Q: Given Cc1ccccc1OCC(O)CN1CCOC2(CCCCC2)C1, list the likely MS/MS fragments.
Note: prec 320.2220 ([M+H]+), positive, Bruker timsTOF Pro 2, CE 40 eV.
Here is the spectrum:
strong (>30%): 88.0764 95.0862 119.0863 124.1126 147.0809 168.1390 320.2230
medium (5-30%): 67.0550 74.0609 91.0549 93.0705 100.0763 112.0766 118.0867 121.0654 130.0868 138.1282 156.1386 170.1545 226.1445
